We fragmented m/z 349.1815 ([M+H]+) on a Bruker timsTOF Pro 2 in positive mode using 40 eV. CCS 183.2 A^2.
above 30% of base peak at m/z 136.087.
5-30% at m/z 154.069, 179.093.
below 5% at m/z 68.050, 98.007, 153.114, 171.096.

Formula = C16H24N6OS
Name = 1-[(2-tert-butyl-1,3-thiazol-4-yl)methyl]-3-{2-methyl-5H,6H,7H,8H-[1,2,4]triazolo[1,5-a]pyridin-8-yl}urea
Smiles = Cc1nc2n(n1)CCCC2NC(=O)NCc1csc(C(C)(C)C)n1
